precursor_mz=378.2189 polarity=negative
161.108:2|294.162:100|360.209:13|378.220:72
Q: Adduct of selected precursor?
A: [M-H]-
Q: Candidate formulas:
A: C23H29N3O2 (+0.5 ppm), C15H33N5O4S (+2.2 ppm), C20H33N3O2S (-8.4 ppm); 34 CHNOPSFCl formulas within 10 ppm
Q: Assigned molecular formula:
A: C23H29N3O2
Q: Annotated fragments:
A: 360.209 C23H26N3O-; 294.162 C18H20N3O-
Q: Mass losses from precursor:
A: H2O (water) to 360.209
Q: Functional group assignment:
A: amide; benzene ring; pyridine; piperidine
Q: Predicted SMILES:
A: Cc1cc(C(=O)N2CCC(c3ccncc3)CC2)ccc1NC(=O)CC(C)C
Q: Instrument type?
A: Bruker timsTOF Pro 2
Q: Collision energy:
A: 40 eV
Q: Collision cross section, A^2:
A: 211.7
